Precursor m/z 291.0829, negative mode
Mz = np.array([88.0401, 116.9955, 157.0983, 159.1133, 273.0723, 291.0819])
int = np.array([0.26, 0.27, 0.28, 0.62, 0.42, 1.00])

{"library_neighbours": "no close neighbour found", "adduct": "[M-H]-", "neutral_mass": "292.0907", "formula": "C10H16N2O8", "precursor_ion": "C10H15N2O8-", "fragments": "273.0723 C10H13N2O7-; 159.1133 C7H15N2O2-; 157.0983 C7H13N2O2-; 88.0401 C3H6NO2-", "np_class": "Amino acids and Peptides > Small peptides > Aminoacids", "groups": "carboxylic acid; tertiary amine", "smiles": "O=C(O)CN(CCN(CC(=O)O)CC(=O)O)CC(=O)O", "name": "EDTA", "reported_from": "Perilla frutescens, Microcystis aeruginosa", "instrument": "Orbitrap ID-X, MSn scans merged into one pseudo-MS2", "collision_energy": "NCE 20/30/40/60 merged"}
